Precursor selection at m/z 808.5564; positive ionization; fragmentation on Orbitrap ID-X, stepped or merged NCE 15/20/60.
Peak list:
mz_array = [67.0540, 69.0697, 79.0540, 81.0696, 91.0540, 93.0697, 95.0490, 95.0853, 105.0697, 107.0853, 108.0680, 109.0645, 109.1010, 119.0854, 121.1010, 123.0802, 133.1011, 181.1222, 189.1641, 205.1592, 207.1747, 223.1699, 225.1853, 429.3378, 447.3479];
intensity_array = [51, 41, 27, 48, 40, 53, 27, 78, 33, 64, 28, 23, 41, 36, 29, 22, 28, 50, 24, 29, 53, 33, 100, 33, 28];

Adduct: [M+NH4]+
Neutral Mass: 790.5231
Precursor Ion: C45H78NO11+
Fragments: 107.0853 C8H11+; 95.0853 C7H11+; 93.0697 C7H9+
Formula: C45H74O11
Rdbe: 9
Class: Macrolides and analogues
Np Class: Polyketides; Macrolides; Oligomycins
Groups: lactone; ketone; alcohol
Name: Oligomycin A
Smiles: C1(=O)C(C)C(O)C(C)C(=O)C(C)C(O)C(C)C=CC(=O)OC2C(C)C(CCC(CC)C=CC=CCC(C)C(O)C1(C)O)OC1(CCC(C)C(CC(C)O)O1)C2C
Main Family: Streptomycetaceae
